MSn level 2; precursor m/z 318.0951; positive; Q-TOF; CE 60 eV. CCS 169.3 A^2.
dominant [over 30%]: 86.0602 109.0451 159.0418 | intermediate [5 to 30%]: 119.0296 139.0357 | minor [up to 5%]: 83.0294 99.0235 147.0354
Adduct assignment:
[M+H]+
What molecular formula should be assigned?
C14H14F3NO4
Contained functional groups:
carboxylic acid; amide; benzene ring; morpholine; trifluoromethyl
Q: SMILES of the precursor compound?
O=C(O)C1COCCN1C(=O)Cc1ccc(C(F)(F)F)cc1
